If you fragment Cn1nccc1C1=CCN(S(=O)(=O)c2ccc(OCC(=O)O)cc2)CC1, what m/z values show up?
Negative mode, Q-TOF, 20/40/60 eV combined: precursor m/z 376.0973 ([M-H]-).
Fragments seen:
large (above 30% of base peak): 318.0914 [C15H16N3O3S-]
medium (5-30%): 92.0257, 93.0336 [C6H5O-], 108.0210, 155.9886
